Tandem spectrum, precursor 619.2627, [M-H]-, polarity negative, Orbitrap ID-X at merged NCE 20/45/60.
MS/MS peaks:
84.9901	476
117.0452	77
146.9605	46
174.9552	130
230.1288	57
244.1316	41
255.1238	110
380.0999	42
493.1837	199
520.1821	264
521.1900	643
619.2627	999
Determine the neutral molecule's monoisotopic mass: 620.2723. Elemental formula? C33H35F3N6O3. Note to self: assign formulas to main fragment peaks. 230.1288 C13H16N3O-, 117.0452 C7H5N2-, 84.9901 CF3O-. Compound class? Organoheterocyclic compounds / Benzimidazoles. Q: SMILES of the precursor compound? CC(C)CCNC(=O)c1ccc2c(c1)nc(Nc1n[nH]c3ccc(-c4ccccc4OC(F)(F)F)cc13)n2C1CCC(O)CC1. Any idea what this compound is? IRAK inhibitor 4.
